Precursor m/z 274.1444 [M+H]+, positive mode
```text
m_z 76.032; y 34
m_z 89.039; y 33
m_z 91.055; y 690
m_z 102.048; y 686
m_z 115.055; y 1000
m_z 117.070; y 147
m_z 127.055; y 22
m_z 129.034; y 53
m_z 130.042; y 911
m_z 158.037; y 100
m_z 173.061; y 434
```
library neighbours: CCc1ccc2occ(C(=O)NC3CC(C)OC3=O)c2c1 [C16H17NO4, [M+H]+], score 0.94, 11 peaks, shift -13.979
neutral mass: 273.1365
formula: C16H19NO3
fragments: 173.061 C11H9O2+, 130.042 C9H6O+, 115.055 C9H7+, 102.048 C8H6+, 91.055 C7H7+
diagnostic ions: 91.055 = benzyl/tropylium
smiles: CCc1ccc2occ(C(=O)N(C)C3(CO)CC3)c2c1
name: 5-ethyl-N-[1-(hydroxymethyl)cyclopropyl]-N-methyl-1-benzofuran-3-carboxamide
instrument: Bruker timsTOF Pro 2
collision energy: 60 eV
ccs: 165.1
